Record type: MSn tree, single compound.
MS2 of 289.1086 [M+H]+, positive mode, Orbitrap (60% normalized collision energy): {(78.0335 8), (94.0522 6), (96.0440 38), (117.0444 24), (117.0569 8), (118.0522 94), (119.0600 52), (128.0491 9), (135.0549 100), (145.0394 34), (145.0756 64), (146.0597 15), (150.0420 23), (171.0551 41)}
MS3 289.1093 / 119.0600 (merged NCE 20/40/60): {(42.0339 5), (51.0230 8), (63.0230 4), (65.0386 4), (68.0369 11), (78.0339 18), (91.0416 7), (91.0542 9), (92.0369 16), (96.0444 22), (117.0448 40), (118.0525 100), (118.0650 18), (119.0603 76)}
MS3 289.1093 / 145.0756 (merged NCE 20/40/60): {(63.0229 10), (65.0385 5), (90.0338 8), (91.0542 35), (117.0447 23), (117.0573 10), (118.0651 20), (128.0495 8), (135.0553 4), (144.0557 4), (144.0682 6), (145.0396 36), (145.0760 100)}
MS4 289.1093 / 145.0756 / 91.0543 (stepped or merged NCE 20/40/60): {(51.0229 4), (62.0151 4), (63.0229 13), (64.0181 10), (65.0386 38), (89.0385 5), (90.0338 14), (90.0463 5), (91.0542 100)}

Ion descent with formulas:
C17H13N4O+, minus C10H6N2O gives C7H7N2+
C17H13N4O+, minus C8H4N2O gives C9H9N2+, minus C2H2N2 gives C7H7+
1. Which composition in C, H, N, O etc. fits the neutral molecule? C17H12N4O
2. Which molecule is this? N-(quinolin-3-yl)imidazo[1,2-a]pyridine-6-carboxamide
3. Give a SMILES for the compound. c1ccc2ncc(NC(=O)c3ccc4nccn4c3)cc2c1
